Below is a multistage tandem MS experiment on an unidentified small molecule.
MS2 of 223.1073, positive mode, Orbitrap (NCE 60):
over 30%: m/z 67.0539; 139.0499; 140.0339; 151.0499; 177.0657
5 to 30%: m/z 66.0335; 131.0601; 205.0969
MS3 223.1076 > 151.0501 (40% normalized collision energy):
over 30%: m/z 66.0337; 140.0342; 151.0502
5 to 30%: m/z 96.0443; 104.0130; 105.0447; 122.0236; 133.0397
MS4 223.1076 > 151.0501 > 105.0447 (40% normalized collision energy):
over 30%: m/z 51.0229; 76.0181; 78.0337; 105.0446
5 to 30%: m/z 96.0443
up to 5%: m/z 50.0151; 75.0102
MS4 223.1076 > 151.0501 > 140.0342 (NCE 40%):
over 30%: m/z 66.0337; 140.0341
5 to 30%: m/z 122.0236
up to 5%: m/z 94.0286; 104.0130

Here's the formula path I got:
C11H15N2O3+ -(C4H8O)-> C7H7N2O2+ -(CH2O2)-> C6H5N2+
So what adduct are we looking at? [M+H]+
Formula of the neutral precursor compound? C11H14N2O3
Annotated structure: O=C(O)c1ccnc(N2CCCC2CO)c1
Compound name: 2-[2-(hydroxymethyl)pyrrolidin-1-yl]pyridine-4-carboxylic acid
